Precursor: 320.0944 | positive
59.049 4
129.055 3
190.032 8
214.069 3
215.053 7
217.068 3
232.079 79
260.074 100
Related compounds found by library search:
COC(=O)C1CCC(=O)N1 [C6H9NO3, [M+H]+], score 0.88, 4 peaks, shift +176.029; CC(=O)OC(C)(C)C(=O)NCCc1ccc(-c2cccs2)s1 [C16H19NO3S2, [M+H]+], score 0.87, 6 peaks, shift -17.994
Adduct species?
[M+H-H2O]+
Formula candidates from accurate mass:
C16H19NO5S (-2.1 ppm), C12H15F4N5S (-2.2 ppm), C14H13F2N5O3 (-2.8 ppm), C9H19N7O3S2 (-4.1 ppm), C16H17ClFN3O2 (-4.9 ppm); 35 CHNOPSFCl formulas within 5 ppm
Suggest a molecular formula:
C16H19NO5S
Parent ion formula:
C16H18NO4S+
Annotated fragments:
260.074 C14H14NO2S+; 232.079 C13H14NOS+; 190.032 C10H8NOS+; 129.055 C6H9O3+; 59.049 C3H7O+
Structure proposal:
o1cccc1C(O)(CNC(=O)C(C)(C)OC(C)=O)c1cccs1
Instrument:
Orbitrap ID-X
Which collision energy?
15% (normalized)
